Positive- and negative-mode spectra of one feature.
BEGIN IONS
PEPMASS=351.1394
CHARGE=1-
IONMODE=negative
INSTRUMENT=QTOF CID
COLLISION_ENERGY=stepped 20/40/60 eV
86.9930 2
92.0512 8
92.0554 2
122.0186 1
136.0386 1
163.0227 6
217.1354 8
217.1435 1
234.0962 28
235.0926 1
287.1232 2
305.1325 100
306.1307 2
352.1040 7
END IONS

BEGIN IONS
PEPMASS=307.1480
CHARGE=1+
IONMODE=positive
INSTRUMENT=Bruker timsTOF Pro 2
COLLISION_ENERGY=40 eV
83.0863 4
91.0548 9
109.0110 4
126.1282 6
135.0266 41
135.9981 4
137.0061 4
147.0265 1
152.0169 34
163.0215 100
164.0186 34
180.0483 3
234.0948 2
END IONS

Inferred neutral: 306.1412 from 351.1394 as [M+HCOO]-; 306.1407 from 307.1480 as [M+H]+
Which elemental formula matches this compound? C16H22N2O2S. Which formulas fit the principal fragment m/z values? from the [M+H]+ precursor, 164.0186 C8H6NOS+, 163.0215 C9H7OS+, 152.0169 C7H6NOS+, 135.0266 C8H7S+, 109.0110 C6H5S+. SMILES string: CC(Sc1ccccc1C(=O)NCCC1(C)CC1)C(N)=O.
